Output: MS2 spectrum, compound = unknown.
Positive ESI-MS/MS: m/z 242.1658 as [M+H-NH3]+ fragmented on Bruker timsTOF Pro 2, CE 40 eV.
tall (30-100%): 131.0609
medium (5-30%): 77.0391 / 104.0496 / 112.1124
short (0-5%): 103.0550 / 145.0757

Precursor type [M+H-NH3]+; M(neutral) = 242.1658 + 16.0193 = 258.1851 Da.
Neutral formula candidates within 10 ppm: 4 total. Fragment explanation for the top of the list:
C12H23FN4O -2.0 ppm, 13%
C15H22N4 +2.4 ppm, 100%
C14H27ClN2 -4.7 ppm, 81%
m/z 145.0757 -> C9H9N2+ (from C15H22N4); no match within C14H27ClN2.
Given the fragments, C15H22N4 is the most plausible formula (+2.4 ppm; RDBE 7).
Reading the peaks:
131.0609 C8H7N2+, loss of C7H13N
112.1124 C7H14N+, loss of C8H6N2
77.0391 C6H5+, loss of C9H15N3; phenyl
Compound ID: 1-[(1H-indazol-3-yl)methyl]azocan-3-amine; molecular formula C15H22N4; SMILES C1CCC(N)CN(Cc2n[nH]c3ccccc23)CC1
